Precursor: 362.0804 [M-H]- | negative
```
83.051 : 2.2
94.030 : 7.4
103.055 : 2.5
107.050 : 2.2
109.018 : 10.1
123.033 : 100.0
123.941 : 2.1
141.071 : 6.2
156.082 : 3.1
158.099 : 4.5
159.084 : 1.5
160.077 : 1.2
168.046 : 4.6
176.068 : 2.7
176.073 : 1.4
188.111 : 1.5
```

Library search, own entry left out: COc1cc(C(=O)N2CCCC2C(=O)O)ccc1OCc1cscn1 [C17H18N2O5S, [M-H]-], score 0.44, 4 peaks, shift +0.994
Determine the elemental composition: C18H18ClNO5
Which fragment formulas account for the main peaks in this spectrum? 168.046 C11H6NO-; 158.099 C11H12N-; 156.082 C11H10N-; 141.071 C11H9-; 123.033 C6H5NO2-; 109.018 C5H3NO2-; 94.030 C5H4NO-
Canonical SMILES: c1ccc(C2(CNC(=O)c3ccc(C(=O)O)o3)CCOCC2)c(Cl)c1
Instrument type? Bruker timsTOF Pro 2
Which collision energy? 60 eV
Collision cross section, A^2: 182.7
